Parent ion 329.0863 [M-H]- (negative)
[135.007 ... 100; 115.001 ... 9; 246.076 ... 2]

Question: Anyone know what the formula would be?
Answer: C13H13F3N4O3
Question: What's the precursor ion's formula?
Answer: C13H12F3N4O3-
Question: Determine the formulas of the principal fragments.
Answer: 135.007 C5H2F3O-
Question: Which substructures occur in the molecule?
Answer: amide; piperidine; furan; trifluoromethyl
Question: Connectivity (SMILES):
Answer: Nc1nnc(C2CCCN(C(=O)c3ccoc3C(F)(F)F)C2)o1
Question: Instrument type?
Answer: Bruker timsTOF Pro 2
Question: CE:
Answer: 40 eV
Question: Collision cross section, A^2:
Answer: 167.1
